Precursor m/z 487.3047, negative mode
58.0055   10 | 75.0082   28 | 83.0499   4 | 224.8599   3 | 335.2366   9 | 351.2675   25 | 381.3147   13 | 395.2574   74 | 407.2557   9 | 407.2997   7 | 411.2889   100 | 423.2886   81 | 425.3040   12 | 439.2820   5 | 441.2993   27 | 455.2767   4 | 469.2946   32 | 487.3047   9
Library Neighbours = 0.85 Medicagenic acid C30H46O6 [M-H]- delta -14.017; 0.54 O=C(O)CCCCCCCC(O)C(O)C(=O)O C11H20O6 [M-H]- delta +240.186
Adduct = [M-H]-
Formula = C29H44O6
Fragments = 469.2946 C29H41O5-; 441.2993 C28H41O4-; 423.2886 C28H39O3-; 411.2889 C27H39O3-; 395.2574 C26H35O3-
Neutral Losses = H2O (water) to 469.2946; CH2O2 (formic acid (or H2O + CO)) to 441.2993
Class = Hydroxysteroids
Np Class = Terpenoids > Triterpenoids > Oleanane triterpenoids
Name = Polygalic acid
Smiles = CC1(C)CCC2(C(=O)O)CCC3=C(CCC4C3(C)CCC3C4(C)CC(O)C(O)C3(C)C(=O)O)C2C1
Reported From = Bellis perennis
Instrument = Orbitrap ID-X
Collision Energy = 60% (normalized)
